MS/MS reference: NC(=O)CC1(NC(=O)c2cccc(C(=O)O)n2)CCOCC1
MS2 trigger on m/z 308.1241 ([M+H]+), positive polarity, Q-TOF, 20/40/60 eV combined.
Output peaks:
#mass	height (%)
82.0670	22
83.0492	25
97.0657	3
121.0395	34
125.0605	66
149.0362	31
154.0415	32
167.0461	45
219.0785	17
249.0859	100
291.0966	3
292.1065	27
